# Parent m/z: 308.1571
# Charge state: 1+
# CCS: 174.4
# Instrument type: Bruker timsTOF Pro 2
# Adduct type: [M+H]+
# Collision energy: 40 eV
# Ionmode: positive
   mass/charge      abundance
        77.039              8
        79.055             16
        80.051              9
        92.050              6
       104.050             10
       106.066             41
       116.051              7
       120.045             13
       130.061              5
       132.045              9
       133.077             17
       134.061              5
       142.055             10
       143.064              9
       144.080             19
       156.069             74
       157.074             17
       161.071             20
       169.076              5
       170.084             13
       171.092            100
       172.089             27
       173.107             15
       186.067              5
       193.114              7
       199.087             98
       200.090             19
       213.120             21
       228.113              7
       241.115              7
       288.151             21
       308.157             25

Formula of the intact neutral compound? C16H19F2N3O
Functional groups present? amide, pyridine, imidazole
Structure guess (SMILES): Cc1c(C(=O)NCCC(C)(F)F)ccc2cnc(C3CC3)n12
Name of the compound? 3-cyclopropyl-N-(3,3-difluorobutyl)-5-methylimidazo[1,5-a]pyridine-6-carboxamide
